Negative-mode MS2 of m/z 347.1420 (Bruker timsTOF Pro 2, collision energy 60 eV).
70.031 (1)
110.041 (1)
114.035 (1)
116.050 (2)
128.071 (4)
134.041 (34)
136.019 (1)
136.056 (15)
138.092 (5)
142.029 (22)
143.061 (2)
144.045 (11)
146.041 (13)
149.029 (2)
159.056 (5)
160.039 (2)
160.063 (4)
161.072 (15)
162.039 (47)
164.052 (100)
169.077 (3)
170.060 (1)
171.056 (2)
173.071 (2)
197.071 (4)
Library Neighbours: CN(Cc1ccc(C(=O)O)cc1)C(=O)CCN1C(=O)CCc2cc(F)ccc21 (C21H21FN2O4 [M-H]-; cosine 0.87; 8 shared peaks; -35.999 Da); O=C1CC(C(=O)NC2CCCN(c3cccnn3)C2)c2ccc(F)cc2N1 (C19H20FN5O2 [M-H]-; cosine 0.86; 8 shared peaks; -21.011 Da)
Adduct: [M-H]-
Formula: C18H21FN2O4
Groups: carboxylic acid, amide, lactam, benzene ring, piperidine, aryl fluoride
Name: 1-[3-(6-fluoro-2-oxo-1,2,3,4-tetrahydroquinolin-1-yl)propanoyl]piperidine-3-carboxylic acid
Smiles: C(=O)(CCN1C(=O)CCc2cc(F)ccc21)N1CCCC(C(=O)O)C1
